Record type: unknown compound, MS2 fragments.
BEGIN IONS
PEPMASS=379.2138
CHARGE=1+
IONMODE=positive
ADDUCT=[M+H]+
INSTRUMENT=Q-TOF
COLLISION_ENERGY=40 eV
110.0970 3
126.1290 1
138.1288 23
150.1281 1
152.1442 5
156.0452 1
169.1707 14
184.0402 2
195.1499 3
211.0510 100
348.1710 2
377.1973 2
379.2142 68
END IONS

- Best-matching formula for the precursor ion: C22H27N4O2+
- Any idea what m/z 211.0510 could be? C12H7N2O2+
- Determine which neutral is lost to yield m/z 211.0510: C10H20N2
- Write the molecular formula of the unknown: C22H26N4O2
- Groups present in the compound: amide; tertiary amine; benzene ring; piperidine; furan; pyrazole
- Translate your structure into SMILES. CN1CCC2(CCCN(C(=O)c3c[nH]nc3-c3cc4ccccc4o3)C2)CC1
